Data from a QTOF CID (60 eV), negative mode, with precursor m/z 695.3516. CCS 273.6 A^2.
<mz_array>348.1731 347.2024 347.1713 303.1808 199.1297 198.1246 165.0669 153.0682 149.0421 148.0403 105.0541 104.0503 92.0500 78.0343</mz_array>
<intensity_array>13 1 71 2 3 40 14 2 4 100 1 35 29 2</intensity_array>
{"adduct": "[2M-H]-", "formula": "C17H24N4O4", "smiles": "c1cnccc1CC(NC(=O)C1CCN(C(=O)N(C)C)CC1)C(=O)O"}
